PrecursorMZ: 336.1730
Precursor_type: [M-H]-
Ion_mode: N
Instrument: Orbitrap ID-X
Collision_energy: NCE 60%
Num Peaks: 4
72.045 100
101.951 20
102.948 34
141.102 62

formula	C17H24FN3O3
groups	amide, urea, benzene ring, piperidine, aryl fluoride
smiles	CCOc1ccc(CNC(=O)N2CCCC(C(=O)NC)C2)cc1F
